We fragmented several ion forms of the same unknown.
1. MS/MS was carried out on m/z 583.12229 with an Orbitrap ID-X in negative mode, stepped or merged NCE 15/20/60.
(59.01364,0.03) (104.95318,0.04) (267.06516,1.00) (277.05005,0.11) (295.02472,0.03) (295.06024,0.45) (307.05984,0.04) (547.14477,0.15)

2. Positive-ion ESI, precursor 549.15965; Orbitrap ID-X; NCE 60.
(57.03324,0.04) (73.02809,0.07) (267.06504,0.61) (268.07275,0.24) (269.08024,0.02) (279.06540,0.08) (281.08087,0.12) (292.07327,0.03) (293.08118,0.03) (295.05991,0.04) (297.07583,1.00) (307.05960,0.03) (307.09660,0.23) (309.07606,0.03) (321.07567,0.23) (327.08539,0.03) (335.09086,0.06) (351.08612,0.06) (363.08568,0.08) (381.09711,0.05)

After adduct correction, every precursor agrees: 548.1529 from 583.12229 as [M+Cl]-; 548.1524 from 549.15965 as [M+H]+.
1. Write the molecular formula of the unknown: C26H28O13
2. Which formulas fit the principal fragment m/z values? from the [M+H]+ precursor, 321.07567 C19H13O5+, 297.07583 C17H13O5+, 281.08087 C17H13O4+, 268.07275 C16H12O4+, 267.06504 C16H11O4+
3. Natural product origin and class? Shikimates and Phenylpropanoids > Isoflavonoids > Isoflavones
4. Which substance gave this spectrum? Puerarin 6''-O-xyloside
5. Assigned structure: O=c1c(-c2ccc(O)cc2)coc2c(C3OC(COC4OCC(O)C(O)C4O)C(O)C(O)C3O)c(O)ccc12
